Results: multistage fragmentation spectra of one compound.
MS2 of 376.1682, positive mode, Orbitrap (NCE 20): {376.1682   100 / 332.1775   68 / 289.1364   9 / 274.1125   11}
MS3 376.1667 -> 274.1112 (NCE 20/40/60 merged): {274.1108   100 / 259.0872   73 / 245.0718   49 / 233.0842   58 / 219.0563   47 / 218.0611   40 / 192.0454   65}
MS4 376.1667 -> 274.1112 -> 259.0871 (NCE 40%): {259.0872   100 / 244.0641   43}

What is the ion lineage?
C19H23FN3O4+ -(C4H8NO2)-> C15H15FN2O2+ -(CH3)-> C14H12FN2O2+
1. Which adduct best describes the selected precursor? [M+H]+
2. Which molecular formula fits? C19H22FN3O4
3. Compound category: Quinolines and derivatives / Quinoline carboxylic acids
4. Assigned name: Gatifloxacin
5. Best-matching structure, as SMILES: COc1c(N2CCNC(C)C2)c(F)cc2c(=O)c(C(=O)O)cn(C3CC3)c12
